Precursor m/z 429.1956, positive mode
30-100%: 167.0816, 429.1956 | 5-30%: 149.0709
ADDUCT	[M+H]+
FORMULA	C22H28N4O3S
SMILES	c12cc(C(=O)N3CCN(S(=O)(=O)c4ccc5c(c4)CCCC5)CC3)nn1CCCC2
INSTRUMENT	Orbitrap ID-X
COLLISION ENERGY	NCE 20%
